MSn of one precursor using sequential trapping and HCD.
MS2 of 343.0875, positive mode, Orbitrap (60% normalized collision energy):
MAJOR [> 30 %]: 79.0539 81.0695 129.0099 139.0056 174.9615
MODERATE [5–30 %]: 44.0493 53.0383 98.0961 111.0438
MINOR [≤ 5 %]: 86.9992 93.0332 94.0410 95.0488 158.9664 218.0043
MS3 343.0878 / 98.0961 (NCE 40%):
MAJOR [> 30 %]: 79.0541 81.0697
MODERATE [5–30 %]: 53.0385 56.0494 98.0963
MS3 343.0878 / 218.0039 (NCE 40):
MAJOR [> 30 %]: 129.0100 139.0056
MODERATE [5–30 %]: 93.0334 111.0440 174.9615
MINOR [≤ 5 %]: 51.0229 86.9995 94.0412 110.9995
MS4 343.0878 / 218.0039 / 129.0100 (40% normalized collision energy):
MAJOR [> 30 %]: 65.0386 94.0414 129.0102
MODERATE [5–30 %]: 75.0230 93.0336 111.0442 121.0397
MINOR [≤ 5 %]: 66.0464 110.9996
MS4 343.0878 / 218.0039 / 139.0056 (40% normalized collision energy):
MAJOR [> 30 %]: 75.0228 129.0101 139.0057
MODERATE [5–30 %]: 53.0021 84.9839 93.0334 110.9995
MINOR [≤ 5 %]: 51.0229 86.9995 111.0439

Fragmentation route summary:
C15H20ClN2O3S+, minus C9H8ClNO3S gives C6H12N+
C15H20ClN2O3S+, minus C7H11NO gives C8H9ClNO2S+
Q: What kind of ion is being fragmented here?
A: [M+H-H2O]+
Q: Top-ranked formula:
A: C15H21ClN2O4S
Q: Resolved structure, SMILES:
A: CC(NS(=O)(=O)c1ccc(Cl)cc1)C(=O)NCC1(O)CCCC1
